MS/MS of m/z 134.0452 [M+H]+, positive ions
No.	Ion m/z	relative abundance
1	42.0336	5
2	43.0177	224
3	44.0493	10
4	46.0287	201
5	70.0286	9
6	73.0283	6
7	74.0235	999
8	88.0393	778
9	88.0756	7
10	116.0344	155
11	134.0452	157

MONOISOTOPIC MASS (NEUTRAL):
133.0375
What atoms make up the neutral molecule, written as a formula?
C4H7NO4
Proposed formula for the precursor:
C4H8NO4+
Which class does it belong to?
Carboxylic acids and derivatives / Amino acids, peptides, and analogues
Predicted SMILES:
NC(CC(=O)O)C(=O)O
Common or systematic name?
L-aspartic acid
Instrument:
Orbitrap ID-X
CE:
NCE 15/20/60 merged
